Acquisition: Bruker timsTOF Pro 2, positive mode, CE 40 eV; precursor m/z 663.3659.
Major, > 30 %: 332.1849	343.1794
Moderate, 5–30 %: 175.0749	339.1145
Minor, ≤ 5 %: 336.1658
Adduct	[2M+H]+
Formula	C19H25NO4
Precursor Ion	C38H51N2O8+
Smiles	c1cc(C(=O)N2CCCC(CC(=O)O)CC2)ccc1OCC1CC1
Name	2-{1-[4-(cyclopropylmethoxy)benzoyl]azepan-4-yl}acetic acid
